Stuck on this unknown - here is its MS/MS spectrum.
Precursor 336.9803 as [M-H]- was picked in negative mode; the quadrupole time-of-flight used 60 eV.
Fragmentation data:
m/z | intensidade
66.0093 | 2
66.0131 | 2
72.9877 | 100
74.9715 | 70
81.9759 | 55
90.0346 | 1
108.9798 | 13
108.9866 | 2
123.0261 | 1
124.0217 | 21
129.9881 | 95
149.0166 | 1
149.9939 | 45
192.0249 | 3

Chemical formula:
C10H9ClF2N4OS2
Connectivity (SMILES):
CC(NC(=O)Nc1nnc(C(F)F)s1)c1ccc(Cl)s1
